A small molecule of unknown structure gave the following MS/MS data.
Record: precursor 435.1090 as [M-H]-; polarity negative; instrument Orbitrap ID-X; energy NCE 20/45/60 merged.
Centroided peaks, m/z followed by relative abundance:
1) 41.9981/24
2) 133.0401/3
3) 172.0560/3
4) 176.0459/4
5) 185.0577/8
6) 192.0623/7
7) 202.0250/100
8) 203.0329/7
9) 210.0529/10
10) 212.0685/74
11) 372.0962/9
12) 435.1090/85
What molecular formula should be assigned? C20H16F4N4O3. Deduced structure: Cc1cc(C(=O)N2CCC(F)(c3cccc(C(F)(F)F)c3)C2)nc2[nH]c(=O)[nH]c(=O)c12.
